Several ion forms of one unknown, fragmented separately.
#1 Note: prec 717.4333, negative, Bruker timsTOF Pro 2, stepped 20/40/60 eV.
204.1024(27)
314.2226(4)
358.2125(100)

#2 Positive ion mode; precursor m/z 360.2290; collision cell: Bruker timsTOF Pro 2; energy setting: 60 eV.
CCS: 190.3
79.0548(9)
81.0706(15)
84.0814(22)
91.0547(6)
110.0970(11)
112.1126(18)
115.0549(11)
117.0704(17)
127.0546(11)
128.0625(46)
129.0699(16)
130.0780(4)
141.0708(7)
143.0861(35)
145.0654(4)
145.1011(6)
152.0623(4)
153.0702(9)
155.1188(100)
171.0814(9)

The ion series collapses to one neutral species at 359.2203 from 717.4333 as [2M-H]-, 359.2217 from 360.2290 as [M+H]+.
{"formula": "C20H29N3O3", "fragments": "from the [2M-H]- precursor, 358.2125 C20H28N3O3-; 314.2226 C19H28N3O-; 204.1024 C12H14NO2-", "smiles": "CN1CCCC1CCNC(=O)N1CCC(c2ccccc2C(=O)O)CC1"}
